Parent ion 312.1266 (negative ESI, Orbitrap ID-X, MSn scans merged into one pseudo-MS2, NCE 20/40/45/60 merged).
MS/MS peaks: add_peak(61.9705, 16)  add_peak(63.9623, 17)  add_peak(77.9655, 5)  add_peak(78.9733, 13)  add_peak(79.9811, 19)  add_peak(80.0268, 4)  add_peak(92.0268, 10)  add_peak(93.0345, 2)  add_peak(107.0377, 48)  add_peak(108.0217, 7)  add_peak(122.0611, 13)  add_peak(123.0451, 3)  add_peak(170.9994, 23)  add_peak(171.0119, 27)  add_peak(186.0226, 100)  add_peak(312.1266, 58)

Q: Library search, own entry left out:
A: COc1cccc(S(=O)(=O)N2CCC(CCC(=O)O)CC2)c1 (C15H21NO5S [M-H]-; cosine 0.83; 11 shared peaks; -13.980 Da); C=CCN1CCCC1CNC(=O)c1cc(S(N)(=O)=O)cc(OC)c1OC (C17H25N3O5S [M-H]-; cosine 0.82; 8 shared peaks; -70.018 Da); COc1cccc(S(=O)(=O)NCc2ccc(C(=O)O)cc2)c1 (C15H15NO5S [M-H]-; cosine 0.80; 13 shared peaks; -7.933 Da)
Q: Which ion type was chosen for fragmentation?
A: [M-H]-
Q: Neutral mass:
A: 313.1348
Q: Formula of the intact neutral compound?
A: C15H23NO4S
Q: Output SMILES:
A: COc1cccc(S(=O)(=O)NCC(O)C2CCCCC2)c1
